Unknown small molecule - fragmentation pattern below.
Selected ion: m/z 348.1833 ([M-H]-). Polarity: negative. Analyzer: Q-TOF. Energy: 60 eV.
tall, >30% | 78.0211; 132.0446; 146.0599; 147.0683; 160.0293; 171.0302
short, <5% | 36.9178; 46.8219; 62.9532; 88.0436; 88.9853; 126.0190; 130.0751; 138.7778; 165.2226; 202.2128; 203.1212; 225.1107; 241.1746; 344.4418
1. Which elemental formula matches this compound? C20H23N5O
2. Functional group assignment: amide; tertiary amine; benzene ring; pyridine; piperidine
3. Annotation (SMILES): Cc1nc2ccc(NC(=O)C3CCCCN3Cc3ccccc3)cn2n1
